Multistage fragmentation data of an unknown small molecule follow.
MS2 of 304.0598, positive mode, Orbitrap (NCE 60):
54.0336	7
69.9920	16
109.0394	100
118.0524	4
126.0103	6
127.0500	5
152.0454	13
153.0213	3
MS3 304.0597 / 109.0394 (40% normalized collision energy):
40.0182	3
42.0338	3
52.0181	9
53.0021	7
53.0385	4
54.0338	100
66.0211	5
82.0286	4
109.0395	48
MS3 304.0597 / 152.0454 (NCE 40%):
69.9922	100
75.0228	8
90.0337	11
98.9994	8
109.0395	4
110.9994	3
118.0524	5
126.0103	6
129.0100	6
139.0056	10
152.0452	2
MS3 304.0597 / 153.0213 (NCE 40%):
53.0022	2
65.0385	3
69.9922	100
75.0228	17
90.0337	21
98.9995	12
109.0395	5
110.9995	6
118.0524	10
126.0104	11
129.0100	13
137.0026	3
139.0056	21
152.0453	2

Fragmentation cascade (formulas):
C13H11ClN5O2+, minus C8H6ClN3O gives C5H5N2O+
C13H11ClN5O2+, minus C6H5N3O2 gives C7H6ClN2+
Adduct: [M+H]+
Formula: C13H10ClN5O2
Smiles: Cn1nccc1C(=O)Nc1nnc(-c2ccccc2Cl)o1
